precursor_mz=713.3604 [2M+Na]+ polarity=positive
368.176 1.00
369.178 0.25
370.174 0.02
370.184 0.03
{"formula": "C19H24FN3O2", "instrument": "Bruker timsTOF Pro 2", "collision_energy": "60 eV", "ccs": "270.7"}
